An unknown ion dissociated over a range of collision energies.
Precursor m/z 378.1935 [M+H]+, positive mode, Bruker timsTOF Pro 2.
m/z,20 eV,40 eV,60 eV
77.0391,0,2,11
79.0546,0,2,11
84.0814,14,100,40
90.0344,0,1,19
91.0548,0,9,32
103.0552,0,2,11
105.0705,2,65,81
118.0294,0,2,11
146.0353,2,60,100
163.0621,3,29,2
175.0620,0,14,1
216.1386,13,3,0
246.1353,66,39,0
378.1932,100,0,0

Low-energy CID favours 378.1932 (C21H24N5O2+), whereas high-energy CID favours 146.0353 (C7H4N3O+).
Fragments: 246.1353 C12H16N5O+, 216.1386 C14H18NO+, 175.0620 C8H7N4O+, 163.0621 C7H7N4O+, 146.0353 C7H4N3O+, 105.0705 C8H9+, 103.0552 C8H7+, 91.0548 C7H7+
Formula: C21H23N5O2
Smiles: O=C(NC1CCN(C(=O)CCc2ccccc2)CC1)c1cccc2nn[nH]c12
